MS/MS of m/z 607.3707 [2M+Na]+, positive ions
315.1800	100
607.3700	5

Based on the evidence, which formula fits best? C15H24N4O2. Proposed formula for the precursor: C30H48N8NaO4+. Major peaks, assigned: 315.1800 C15H24N4NaO2+. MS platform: Bruker timsTOF Pro 2. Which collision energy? 20 eV. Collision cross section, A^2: 253.8.
